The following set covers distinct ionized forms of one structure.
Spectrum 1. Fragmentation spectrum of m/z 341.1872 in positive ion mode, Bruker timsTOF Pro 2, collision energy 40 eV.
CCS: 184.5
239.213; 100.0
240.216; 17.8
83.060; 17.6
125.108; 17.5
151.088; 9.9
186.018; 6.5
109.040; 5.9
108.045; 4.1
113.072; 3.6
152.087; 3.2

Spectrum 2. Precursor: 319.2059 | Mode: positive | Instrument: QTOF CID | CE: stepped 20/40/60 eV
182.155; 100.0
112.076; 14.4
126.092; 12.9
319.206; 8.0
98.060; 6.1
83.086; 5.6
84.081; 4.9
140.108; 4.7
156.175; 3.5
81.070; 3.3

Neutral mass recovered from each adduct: 318.1980 from 341.1872 as [M+Na]+, 318.1986 from 319.2059 as [M+H]+.
Which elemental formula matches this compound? C15H30N2O3S. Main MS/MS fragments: from the [M+H]+ precursor, 182.155 C11H20NO+; 126.092 C7H12NO+; 112.076 C6H10NO+; 98.060 C5H8NO+; 83.086 C6H11+. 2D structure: CC(C)CCC1CCCCN1C(=O)NC(C)CS(C)(=O)=O.
